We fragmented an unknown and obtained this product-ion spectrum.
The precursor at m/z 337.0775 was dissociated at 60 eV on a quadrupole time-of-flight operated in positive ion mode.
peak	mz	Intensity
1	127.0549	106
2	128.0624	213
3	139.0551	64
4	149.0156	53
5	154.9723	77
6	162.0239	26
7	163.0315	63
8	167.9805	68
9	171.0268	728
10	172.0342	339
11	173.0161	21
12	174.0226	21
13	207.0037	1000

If [M+H]+ is correct, the neutral compound is 337.0775 - 1.0073 = 336.0702 Da.
Against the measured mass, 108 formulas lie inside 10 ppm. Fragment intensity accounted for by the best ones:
C16H17ClN2O2S +0.9 ppm, 100%
C9H8F4N8O2 -1.2 ppm, 95%
C15H17N2O3PS +1.4 ppm, 100%
C10H12F3N6O2P -2.7 ppm, 97%
C14H13FN4O3S +2.9 ppm, 100%
No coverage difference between C16H17ClN2O2S and C15H17N2O3PS was observed; formula = C16H17ClN2O2S (+0.9 ppm, RDBE 9).
Explaining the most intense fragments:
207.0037 C11H8ClS+, loss of C5H10N2O2
172.0342 C11H8S+, loss of C5H10ClN2O2
171.0268 C11H7S+, loss of C5H11ClN2O2
Fragment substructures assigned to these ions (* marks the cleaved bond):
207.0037 *Cc1ccc(-c2cccc(Cl)c2)s1
172.0342 *Cc1ccc(-c2cccc(*)c2)s1
171.0268 *Cc1ccc(-c2cccc(*)c2)s1
Conclusion: 4-{[5-(3-chlorophenyl)thiophen-2-yl]methyl}morpholine-2-carboxamide, C16H17ClN2O2S, Clc1cccc(-c2ccc(CN3CCOC(C(N)=O)C3)s2)c1.
